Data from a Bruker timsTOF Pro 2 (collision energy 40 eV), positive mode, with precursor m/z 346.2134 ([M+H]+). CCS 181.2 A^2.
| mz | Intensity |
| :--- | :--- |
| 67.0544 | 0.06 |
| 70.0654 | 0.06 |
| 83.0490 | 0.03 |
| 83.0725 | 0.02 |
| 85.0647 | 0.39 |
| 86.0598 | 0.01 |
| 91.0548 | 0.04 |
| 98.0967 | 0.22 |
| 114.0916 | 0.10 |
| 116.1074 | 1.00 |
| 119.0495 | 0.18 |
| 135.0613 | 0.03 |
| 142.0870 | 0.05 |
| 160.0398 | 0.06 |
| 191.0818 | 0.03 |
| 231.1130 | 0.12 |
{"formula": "C19H27N3O3", "smiles": "O1CCCC1CN(C)C(=O)NCc1cccc(C(=O)N2CCCC2)c1"}
